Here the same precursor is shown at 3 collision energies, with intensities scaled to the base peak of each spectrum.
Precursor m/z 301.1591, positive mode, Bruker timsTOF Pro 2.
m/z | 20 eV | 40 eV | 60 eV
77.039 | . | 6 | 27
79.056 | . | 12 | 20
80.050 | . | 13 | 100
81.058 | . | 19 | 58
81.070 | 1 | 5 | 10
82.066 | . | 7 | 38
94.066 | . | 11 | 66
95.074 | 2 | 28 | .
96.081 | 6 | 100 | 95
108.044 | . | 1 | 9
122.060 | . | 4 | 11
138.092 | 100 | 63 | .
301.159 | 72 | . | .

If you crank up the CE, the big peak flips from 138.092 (C8H12NO+) to 80.050 (C5H6N+).
1. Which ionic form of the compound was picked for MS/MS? [M+H]+
2. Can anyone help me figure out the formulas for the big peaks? 138.092 C8H12NO+; 122.060 C7H8NO+; 96.081 C6H10N+; 95.074 C6H9N+; 94.066 C6H8N+; 82.066 C5H8N+; 81.058 C5H7N+; 80.050 C5H6N+
3. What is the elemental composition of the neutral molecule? C14H24N2O3S
4. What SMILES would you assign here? Cc1noc(C)c1CC(C)NS(=O)(=O)C1(C(C)C)CC1
